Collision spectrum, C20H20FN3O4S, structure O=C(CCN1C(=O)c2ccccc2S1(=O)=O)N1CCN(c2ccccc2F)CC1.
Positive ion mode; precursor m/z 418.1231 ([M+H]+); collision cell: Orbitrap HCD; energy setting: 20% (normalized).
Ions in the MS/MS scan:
mz | rel_int
:--- | :---
55.0177 | 129
125.0708 | 24
181.1134 | 574
192.0820 | 32
235.1243 | 55
238.0169 | 690
375.0813 | 23
418.1228 | 1000
